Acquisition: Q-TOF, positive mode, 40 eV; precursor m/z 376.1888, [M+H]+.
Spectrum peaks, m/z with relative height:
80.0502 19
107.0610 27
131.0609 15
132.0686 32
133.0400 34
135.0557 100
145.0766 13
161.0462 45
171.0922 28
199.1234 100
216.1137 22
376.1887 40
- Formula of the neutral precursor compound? C20H21N7O
- Molecular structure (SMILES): Cn1nnc2c(C(=O)N3CCC(Cc4nc5ccccc5[nH]4)CC3)ccnc21
